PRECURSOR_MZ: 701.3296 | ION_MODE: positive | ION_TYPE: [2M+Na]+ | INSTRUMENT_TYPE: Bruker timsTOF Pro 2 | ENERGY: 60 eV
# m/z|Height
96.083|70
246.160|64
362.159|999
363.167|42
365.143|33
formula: C18H21N5O2
rdbe: 11
smiles: COC1CN(C(=O)CCc2ccc(C#N)cc2)CC1c1cn(C)nn1
